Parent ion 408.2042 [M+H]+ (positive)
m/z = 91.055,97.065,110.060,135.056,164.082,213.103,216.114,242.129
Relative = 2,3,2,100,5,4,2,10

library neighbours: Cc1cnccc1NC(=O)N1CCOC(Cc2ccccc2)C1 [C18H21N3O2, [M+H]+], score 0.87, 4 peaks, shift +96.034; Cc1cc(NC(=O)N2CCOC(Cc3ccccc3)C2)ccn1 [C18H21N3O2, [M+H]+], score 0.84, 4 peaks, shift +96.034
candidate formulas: C15H31F2NO9 (+0.6 ppm), C22H25N5O3 (+2.9 ppm), C15H32ClF2N3O5 (-7.2 ppm); 86 CHNOPSFCl formulas within 10 ppm
formula: C22H25N5O3
fragments: 242.129 C14H16N3O+; 164.082 C8H10N3O+; 135.056 C7H7N2O+
smiles: COC1(c2nc(Cc3ccccc3)no2)CCN(C(=O)c2n[nH]c3c2CCC3)CC1
instrument: Bruker timsTOF Pro 2
collision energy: 40 eV
ccs: 198.6
